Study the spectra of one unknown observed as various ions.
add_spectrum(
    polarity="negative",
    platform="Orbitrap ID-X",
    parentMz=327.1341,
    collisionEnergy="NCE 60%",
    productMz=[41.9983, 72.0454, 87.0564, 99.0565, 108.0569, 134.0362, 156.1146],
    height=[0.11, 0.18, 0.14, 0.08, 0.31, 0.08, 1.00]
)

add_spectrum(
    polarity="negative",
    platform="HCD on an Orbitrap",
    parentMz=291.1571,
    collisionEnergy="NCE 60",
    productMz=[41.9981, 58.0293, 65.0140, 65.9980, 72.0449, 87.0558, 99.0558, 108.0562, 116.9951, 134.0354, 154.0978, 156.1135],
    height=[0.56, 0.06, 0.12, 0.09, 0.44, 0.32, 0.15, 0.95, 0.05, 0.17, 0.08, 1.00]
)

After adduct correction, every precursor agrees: 292.1647 from 327.1341 as [M+Cl]-; 292.1644 from 291.1571 as [M-H]-.
Deduce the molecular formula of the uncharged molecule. C13H20N6O2
Exercise: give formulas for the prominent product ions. from the [M+Cl]- precursor, 156.1146 C7H14N3O-; 108.0569 C5H6N3-; 87.0564 C3H7N2O-; 72.0454 C3H6NO-; 41.9983 CNO-
Report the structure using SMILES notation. n1ccc(NC(=O)N2CCN(CC(=O)NC)CC2)c(C)n1
